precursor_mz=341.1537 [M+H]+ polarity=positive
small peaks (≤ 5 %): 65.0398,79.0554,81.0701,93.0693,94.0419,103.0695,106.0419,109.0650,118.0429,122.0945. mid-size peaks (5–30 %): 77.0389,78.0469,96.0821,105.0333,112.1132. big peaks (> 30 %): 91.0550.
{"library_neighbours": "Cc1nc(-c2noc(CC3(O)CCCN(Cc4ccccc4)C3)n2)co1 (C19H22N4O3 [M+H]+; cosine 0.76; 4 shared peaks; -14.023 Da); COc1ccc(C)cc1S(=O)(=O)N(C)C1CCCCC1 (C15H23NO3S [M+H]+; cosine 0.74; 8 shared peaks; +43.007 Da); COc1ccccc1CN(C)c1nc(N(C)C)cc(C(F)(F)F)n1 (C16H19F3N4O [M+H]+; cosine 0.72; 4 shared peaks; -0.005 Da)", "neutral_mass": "340.1457", "formula": "C16H24N2O4S", "diagnostic_ions": "77.0389 = phenyl", "smiles": "COc1ccc(C)cc1S(=O)(=O)N1CCCC(CC(N)=O)CC1", "instrument": "Bruker timsTOF Pro 2", "collision_energy": "60 eV", "ccs": "175.0"}
